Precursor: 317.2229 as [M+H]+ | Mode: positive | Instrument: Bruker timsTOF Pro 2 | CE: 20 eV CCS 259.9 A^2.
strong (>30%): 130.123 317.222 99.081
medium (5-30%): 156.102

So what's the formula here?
C19H28N2O2
Fragmentation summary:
156.102 C8H14NO2+; 130.123 C7H16NO+; 99.081 C6H11O+
Top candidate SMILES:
CN(CC1CCOCC1)C(=O)NCCC1Cc2ccccc2C1
Proper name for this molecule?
3-[2-(2,3-dihydro-1H-inden-2-yl)ethyl]-1-methyl-1-[(oxan-4-yl)methyl]urea
